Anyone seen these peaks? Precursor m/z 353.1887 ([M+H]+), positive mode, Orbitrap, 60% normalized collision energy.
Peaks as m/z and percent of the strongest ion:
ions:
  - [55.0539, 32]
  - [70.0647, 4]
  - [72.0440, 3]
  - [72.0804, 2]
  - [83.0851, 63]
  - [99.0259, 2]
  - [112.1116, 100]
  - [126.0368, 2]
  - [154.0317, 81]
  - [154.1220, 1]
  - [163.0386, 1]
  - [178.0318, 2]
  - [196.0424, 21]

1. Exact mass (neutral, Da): 352.1821
2. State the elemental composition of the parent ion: C18H29N2O3S+
3. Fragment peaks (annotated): 196.0424 C9H10NO2S+, 154.0317 C7H8NOS+, 112.1116 C7H14N+, 83.0851 C6H11+, 70.0647 C4H8N+, 55.0539 C4H7+
4. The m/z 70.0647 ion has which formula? C4H8N+
5. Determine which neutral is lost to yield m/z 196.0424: C9H19NO
6. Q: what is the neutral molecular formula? C18H28N2O3S
7. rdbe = 6
8. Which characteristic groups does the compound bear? ester; amide; secondary amine; thiophene
9. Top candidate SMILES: C(=O)(CCNC1CCCCC1)Nc1sc(CC)cc1C(=O)OCC
